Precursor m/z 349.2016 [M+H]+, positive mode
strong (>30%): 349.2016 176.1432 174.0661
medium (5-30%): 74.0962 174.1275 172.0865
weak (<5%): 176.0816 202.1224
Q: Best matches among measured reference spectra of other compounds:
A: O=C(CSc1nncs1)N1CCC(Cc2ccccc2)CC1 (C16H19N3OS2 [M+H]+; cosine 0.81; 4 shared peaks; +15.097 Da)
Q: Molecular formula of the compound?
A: C21H24N4O
Q: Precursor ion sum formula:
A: C21H25N4O+
Q: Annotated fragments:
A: 176.1432 C12H18N+; 174.1275 C12H16N+; 174.0661 C9H8N3O+
Q: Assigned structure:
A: Cc1nc2ccnn2c(C)c1C(=O)N1CCCC(c2ccccc2)CC1
Q: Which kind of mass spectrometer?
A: Orbitrap ID-X
Q: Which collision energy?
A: 20% (normalized)
